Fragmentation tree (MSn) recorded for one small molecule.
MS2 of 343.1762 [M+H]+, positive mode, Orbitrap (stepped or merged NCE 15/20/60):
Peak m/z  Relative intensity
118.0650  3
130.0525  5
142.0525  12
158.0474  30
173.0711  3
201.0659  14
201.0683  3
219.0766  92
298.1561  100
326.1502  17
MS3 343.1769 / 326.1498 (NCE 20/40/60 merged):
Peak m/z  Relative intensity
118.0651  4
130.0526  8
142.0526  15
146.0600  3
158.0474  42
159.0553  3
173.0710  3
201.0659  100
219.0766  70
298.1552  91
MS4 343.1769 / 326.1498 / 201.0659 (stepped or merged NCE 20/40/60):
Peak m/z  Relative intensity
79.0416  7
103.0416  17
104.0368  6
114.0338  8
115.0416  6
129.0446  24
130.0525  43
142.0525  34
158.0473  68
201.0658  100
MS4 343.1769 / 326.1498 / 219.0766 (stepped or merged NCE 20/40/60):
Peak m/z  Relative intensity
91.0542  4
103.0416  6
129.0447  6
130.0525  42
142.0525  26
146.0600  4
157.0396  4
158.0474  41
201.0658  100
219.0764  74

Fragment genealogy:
C18H23N4O3+, minus H3N gives C18H20N3O3+, minus C7H11NO gives C11H9N2O2+
Question: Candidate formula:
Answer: C18H22N4O3
Question: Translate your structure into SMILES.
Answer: COc1ccc(-n2ccc(C(=O)NC3(C(N)=O)CCCCC3)n2)cc1
